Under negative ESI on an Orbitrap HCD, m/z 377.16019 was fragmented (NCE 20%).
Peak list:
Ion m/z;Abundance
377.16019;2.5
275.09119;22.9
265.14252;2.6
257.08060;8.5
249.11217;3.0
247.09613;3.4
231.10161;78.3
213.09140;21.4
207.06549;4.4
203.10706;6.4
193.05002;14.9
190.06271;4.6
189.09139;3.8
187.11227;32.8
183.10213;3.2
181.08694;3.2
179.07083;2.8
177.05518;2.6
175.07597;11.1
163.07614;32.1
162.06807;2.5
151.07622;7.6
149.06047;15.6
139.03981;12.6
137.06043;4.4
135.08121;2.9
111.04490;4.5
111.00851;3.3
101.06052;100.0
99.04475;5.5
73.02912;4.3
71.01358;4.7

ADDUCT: [M-H]-
NEUTRAL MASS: 378.1679
FORMULA: C20H26O7
CLASS: Terpene lactones
NP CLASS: Terpenoids; Sesquiterpenoids; Germacrane sesquiterpenoids
SMILES: C(=O)(OC1C2OC(=O)C(=C)C2CC(=O)C(C)C1(O)C(=O)C=CC)C(C)CC
REPORTED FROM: Ratibida columnifera
